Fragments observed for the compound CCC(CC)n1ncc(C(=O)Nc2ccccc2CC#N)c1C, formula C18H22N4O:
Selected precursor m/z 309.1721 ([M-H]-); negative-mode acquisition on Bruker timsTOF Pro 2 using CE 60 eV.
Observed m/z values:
m/z: 220.0759 | height: 12
m/z: 205.0551 | height: 14
m/z: 193.0758 | height: 14
m/z: 180.0555 | height: 32
m/z: 179.0490 | height: 28
m/z: 178.0530 | height: 30
m/z: 157.0408 | height: 57
m/z: 151.1242 | height: 12
m/z: 131.0622 | height: 28
m/z: 130.0543 | height: 12
m/z: 93.0454 | height: 11
m/z: 81.0452 | height: 100
